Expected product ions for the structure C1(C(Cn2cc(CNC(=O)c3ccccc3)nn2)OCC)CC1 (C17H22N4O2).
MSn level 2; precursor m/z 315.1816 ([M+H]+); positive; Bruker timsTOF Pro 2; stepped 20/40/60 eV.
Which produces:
TALL (30-100%):
77.0392 / 105.0339 / 269.1399 / 315.1818
MEDIUM (5-30%):
99.0810 / 120.0811 / 158.0602 / 203.0929
CCS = 181.2
